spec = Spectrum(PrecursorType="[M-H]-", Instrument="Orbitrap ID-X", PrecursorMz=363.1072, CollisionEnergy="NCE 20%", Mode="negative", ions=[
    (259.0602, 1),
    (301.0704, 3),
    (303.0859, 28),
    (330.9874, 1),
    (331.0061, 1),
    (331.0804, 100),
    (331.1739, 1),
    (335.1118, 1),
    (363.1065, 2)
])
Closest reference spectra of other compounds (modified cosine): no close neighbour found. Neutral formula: C18H20O8. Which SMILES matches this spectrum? COC(=O)CC1CC2(C(=O)c3c(O)cccc3C2(O)C(=O)OC)C(C)O1.
